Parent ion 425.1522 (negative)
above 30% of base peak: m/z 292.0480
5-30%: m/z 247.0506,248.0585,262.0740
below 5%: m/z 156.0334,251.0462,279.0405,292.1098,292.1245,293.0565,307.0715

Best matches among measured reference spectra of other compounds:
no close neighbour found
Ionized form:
[M-H]-
Molecule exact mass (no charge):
426.1591
Top-ranked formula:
C23H23FN2O5
Major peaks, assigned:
307.0715 C17H11N2O4-
Connectivity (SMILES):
O(C)c1ccc2c(c1)c(C(=O)Nc1cc(C(=O)OC(C)(C)C)ccc1F)cn2C(C)=O
Exam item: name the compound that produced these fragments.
CBP/p300-IN-1
Instrument:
Orbitrap ID-X
Energy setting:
60% (normalized)
